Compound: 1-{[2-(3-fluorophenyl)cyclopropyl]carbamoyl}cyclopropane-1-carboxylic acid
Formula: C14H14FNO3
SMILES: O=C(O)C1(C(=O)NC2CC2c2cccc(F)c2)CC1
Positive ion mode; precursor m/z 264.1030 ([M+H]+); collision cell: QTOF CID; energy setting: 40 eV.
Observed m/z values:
{"mzs": [135.0606, 95.0128, 113.0234, 152.0874, 115.0546, 133.0450, 109.0453, 178.0667],
 "intensities": [100, 97, 64, 47, 40, 30, 20, 11],
 "annotation": ["C9H8F+", "C5H3O2+", "C5H5O3+", "C9H11FN+", "C9H7+", "C9H6F+", "C7H6F+", "C10H9FNO+"]}
Collision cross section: 157.7
